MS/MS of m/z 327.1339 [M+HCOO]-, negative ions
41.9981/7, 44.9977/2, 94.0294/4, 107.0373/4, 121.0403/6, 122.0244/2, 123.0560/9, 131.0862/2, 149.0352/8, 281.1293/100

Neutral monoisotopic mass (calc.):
282.1368
Which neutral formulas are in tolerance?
C12H18F4N2O (+0.6 ppm), C11H23ClN2O4 (+3.8 ppm), C17H18N2O2 (-4.0 ppm), C10H23N2O5P (+4.4 ppm), C15H17F3N2 (+4.7 ppm); 12 CHNOPSFCl formulas within 5 ppm
Predicted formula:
C17H18N2O2
Top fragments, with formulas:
281.1293 C17H17N2O2-; 149.0352 C7H5N2O2-; 123.0560 C6H7N2O-; 121.0403 C6H5N2O-; 41.9981 CNO-
Please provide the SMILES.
CC1(c2ccccc2)CC1C(=O)NCc1cncc(O)c1
Instrument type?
Orbitrap ID-X
Energy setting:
NCE 15/20/60 merged
